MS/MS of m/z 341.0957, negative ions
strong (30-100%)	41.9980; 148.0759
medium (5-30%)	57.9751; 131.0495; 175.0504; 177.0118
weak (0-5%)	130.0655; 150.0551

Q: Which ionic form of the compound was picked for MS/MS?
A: [M-H]-
Q: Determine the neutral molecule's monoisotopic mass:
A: 342.1038
Q: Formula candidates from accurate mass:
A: C12H19N6O2PS (+0.6 ppm), C18H18N2O3S (-2.4 ppm), C9H20FN6O3PS (-2.8 ppm); 47 CHNOPSFCl formulas within 5 ppm
Q: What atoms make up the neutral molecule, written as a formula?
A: C18H18N2O3S
Q: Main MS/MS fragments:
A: 177.0118 C8H5N2OS-, 148.0759 C9H10NO-, 131.0495 C9H7O-, 57.9751 CNS-, 41.9980 CNO-
Q: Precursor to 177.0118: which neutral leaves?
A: C10H12O2
Q: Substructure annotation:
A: ester, amide, methoxy, aniline nitrogen, benzene ring
Q: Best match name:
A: methyl 2-({[(3-phenylpropanoyl)amino]carbothioyl}amino)benzoate
Q: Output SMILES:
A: COC(=O)c1ccccc1NC(=S)NC(=O)CCc1ccccc1
Q: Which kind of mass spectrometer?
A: Orbitrap ID-X
Q: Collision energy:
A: 60% (normalized)
